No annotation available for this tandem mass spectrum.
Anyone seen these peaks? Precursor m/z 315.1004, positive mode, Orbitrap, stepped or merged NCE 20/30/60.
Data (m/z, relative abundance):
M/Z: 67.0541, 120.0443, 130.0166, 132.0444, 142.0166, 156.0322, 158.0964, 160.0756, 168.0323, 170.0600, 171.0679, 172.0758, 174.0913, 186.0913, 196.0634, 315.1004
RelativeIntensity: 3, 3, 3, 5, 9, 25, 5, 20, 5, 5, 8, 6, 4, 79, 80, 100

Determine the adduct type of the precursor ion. [M+H]+
State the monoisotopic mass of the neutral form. 314.0934
Formula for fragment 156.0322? C6H7ClN3+
Composition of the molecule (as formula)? C16H15ClN4O
Best-matching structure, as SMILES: c12ccccc1nc(C1CCCN(c3ncc(Cl)cn3)C1)o2
Known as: 2-[1-(5-Chloropyrimidin-2-yl)piperidin-3-yl]-1,3-benzoxazole
